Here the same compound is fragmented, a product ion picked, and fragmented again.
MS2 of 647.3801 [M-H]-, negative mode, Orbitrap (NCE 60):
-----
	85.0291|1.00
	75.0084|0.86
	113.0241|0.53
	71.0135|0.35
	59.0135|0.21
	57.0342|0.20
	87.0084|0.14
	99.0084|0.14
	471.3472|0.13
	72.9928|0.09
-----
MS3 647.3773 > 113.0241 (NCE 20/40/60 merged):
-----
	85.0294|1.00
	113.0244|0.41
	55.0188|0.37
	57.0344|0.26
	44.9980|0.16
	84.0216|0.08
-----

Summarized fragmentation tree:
C36H55O10- -(C31H50O7)-> C5H5O3-
FORMULA	C36H56O10
CLASS	Prenol lipids / Terpene glycosides
SMILES	CC1(C)CCC2(C(=O)O)CCC3(C)C(=CCC4C5(C)CCC(OC6OC(C(=O)O)C(O)C(O)C6O)C(C)(CO)C5CCC43C)C2C1
NAME	Olean-12-en-28-oic acid, 3-(beta-D-glucopyranuronosyloxy)-23-hydroxy-, (3beta,5xi,9xi,18xi)-
MAIN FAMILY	Araliaceae
